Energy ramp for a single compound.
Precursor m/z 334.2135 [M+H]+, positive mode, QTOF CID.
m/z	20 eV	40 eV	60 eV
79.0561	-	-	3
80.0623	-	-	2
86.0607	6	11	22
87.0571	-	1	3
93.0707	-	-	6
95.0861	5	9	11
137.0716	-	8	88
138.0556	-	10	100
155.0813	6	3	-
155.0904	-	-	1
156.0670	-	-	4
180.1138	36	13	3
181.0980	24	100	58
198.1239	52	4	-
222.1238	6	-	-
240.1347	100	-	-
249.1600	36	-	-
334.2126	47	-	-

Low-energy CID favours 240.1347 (C11H18N3O3+), whereas high-energy CID favours 138.0556 (C7H8NO2+).
Question: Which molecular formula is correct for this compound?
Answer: C18H27N3O3
Question: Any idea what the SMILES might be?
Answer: CC(=O)N1CCN(C(=O)c2cc(C(C)C)on2)CC12CCCCC2
